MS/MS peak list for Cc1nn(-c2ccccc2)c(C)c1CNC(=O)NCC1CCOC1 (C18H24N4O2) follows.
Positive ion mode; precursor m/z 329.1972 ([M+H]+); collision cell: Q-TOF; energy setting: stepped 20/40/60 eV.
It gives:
dominant	173.108 [C11H13N2+], 185.108 [C12H13N2+]
intermediate	143.074, 144.081, 171.092 [C11H11N2+], 228.114 [C13H14N3O+], 329.198 [C18H25N4O2+]
minor	77.039 [C6H5+], 115.055, 117.057, 118.065, 128.052, 130.065, 169.077 [C11H9N2+], 170.084 [C11H10N2+], 172.099 [C11H12N2+]
Collision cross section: 180.0
